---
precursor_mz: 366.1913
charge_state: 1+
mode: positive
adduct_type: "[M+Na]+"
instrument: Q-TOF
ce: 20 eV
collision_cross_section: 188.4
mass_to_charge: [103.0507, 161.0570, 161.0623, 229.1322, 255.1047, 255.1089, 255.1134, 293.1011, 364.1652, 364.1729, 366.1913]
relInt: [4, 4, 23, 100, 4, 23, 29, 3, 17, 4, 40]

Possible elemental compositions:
C9H27FN9O2P (+3.3 ppm), C18H25N5O2 (+3.7 ppm), C13H23F2N9 (-6.9 ppm), C13H25F4N5O (+7.4 ppm), C11H30FN7S2 (+9.5 ppm); 26 CHNOPSFCl formulas within 10 ppm
Elemental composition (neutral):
C18H25N5O2
MS2 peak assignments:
293.1011 C14H14N4NaO2+, 255.1089 C13H16N2NaO2+, 229.1322 C12H18N2NaO+
Which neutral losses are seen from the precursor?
C4H11N (diethylamine) to 293.1011
Resolved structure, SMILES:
CCN(CC)C(=O)C(NC(=O)Nc1cc(C)nn1C)c1ccccc1
